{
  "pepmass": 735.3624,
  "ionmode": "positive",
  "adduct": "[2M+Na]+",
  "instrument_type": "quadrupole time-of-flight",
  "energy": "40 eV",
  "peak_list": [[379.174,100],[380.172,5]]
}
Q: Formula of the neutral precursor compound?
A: C19H24N4O3
Q: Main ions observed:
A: 379.174 C19H24N4NaO3+
Q: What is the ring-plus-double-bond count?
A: 10
